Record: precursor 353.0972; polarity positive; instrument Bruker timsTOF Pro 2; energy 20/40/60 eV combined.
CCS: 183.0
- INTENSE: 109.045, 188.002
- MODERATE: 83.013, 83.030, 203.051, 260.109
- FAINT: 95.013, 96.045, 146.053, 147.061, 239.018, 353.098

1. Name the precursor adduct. [M+H]+
2. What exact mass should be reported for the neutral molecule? 352.0893
3. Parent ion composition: C16H18FN2O4S+
4. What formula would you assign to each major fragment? 260.109 C15H15FNO2+, 203.051 C12H8FO2+, 188.002 C6H6NO4S+, 109.045 C7H6F+, 96.045 C5H6NO+
5. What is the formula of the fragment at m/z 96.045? C5H6NO+
6. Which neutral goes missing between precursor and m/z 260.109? CH3NO2S
7. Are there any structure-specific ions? 109.045 = fluorobenzyl
8. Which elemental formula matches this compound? C16H17FN2O4S
9. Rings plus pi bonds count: 9
10. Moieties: amide, sulfonamide, benzene ring, furan, aryl fluoride
11. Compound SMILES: CNS(=O)(=O)c1cc(C(=O)N(Cc2cccc(F)c2)C2CC2)co1
